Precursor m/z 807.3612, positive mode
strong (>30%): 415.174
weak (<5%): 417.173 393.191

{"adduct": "[2M+Na]+", "neutral_mass": "392.1848", "formula": "C22H24N4O3", "instrument": "Bruker timsTOF Pro 2", "collision_energy": "40 eV", "ccs": "277.7"}
